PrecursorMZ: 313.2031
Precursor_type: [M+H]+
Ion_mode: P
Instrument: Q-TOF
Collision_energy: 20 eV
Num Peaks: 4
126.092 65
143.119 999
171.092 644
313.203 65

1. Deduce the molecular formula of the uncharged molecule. C18H24N4O
2. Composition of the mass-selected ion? C18H25N4O+
3. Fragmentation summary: 171.092 C11H11N2+, 143.119 C7H15N2O+, 126.092 C7H12NO+
4. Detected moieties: amide, tertiary amine, benzene ring, piperidine, pyrazole
5. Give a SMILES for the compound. Cc1cccc(-c2[nH]ncc2CN2CCCC(CC(N)=O)C2)c1
